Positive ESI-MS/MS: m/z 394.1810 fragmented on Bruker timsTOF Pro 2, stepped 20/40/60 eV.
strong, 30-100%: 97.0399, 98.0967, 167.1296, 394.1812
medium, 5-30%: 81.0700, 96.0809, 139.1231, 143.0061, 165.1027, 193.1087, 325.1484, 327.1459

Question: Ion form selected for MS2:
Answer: [M+H]+
Question: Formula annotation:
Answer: C19H25ClFN5O
Question: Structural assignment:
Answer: O=C(NCC(C)(C)c1ccc(F)cc1Cl)N1CCC(Cn2ccnn2)CC1
Question: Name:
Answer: N-[2-(2-chloro-4-fluorophenyl)-2-methylpropyl]-4-[(1H-1,2,3-triazol-1-yl)methyl]piperidine-1-carboxamide
